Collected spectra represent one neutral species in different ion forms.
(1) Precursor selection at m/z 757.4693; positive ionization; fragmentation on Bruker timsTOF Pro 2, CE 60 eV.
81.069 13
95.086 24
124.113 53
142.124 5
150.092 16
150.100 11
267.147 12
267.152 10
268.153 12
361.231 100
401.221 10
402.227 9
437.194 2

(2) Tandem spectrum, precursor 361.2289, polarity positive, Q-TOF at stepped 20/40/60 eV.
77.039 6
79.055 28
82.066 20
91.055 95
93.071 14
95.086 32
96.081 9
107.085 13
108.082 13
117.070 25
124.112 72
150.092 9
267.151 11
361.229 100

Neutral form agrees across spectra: 378.2310 from 757.4693 as [2M+H]+, 378.2322 from 361.2289 as [M+H-H2O]+.
Formula	C24H30N2O2
Fragments	from the [2M+H]+ precursor, 361.231 C24H29N2O+, 150.092 C9H12NO+, 124.113 C8H14N+, 95.086 C7H11+, 81.069 C6H9+
Smiles	O=C(NCC(Cc1ccccc1)c1ccccc1)N1CCC(O)(C2CC2)CC1
